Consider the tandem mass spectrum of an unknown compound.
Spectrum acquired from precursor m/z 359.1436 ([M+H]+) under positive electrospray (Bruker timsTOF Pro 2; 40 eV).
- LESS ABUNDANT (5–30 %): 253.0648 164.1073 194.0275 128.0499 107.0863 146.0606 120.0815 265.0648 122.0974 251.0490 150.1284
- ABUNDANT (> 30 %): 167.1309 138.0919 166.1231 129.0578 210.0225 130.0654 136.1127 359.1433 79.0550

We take [M+H]+, so the intact neutral weighs 359.1436 - 1.0073 = 358.1363 Da.
Accurate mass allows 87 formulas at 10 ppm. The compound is C19H22N2O3S (+3.4 ppm, 10 rings plus double bonds).
Main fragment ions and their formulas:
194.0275 C9H8NO2S+, loss of C10H15NO
167.1309 C10H17NO+, loss of C9H6NO2S
166.1231 C10H16NO+, loss of C9H7NO2S
164.1073 C10H14NO+, loss of C9H9NO2S
138.0919 C8H12NO+, loss of C11H11NO2S
136.1127 C9H14N+, loss of C10H9NO3S
130.0654 C9H8N+, loss of C10H15NO3S
129.0578 C9H7N+, loss of C10H16NO3S
79.0550 C6H7+, loss of C13H16N2O3S
Fragment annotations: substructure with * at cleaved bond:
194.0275 *S(=O)(=O)c1cccc2ccncc12
167.1309 *N1CCOC2(CC3CCC2C3)C1
166.1231 *N1CCOC2(CC3CCC2C3)C1
164.1073 *N1CCOC2(CC3CCC2C3)C1
The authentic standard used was 4'-(isoquinoline-8-sulfonyl)spiro[bicyclo[2.2.1]heptane-2,2'-morpholine], C19H22N2O3S, SMILES c1cc2cccc(S(=O)(=O)N3CCOC4(CC5CCC4C5)C3)c2cn1.
